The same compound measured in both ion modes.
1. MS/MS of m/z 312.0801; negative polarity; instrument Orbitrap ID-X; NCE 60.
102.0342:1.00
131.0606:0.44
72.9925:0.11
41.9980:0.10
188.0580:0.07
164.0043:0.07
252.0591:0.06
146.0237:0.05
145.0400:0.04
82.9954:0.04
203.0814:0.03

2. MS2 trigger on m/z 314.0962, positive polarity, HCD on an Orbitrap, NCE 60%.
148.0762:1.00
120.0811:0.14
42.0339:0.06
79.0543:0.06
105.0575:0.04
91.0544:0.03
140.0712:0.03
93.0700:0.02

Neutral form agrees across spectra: 313.0874 from 312.0801 as [M-H]-; 313.0889 from 314.0962 as [M+H]+.
Q: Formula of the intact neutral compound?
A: C16H15N3O2S
Q: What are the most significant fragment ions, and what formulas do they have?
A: from the [M-H]- precursor, 188.0580 C10H8N2O2-, 164.0043 C7H4N2OS-, 131.0606 C8H7N2-, 102.0342 C7H4N-, 41.9980 CNO-
Q: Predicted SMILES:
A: CN(C)c1ccc(C(=O)Nc2cc(-c3cccs3)no2)cc1
Q: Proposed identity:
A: 4-(DIMETHYLAMINO)-N-[3-(THIOPHEN-2-YL)-1,2-OXAZOL-5-YL]BENZAMIDE
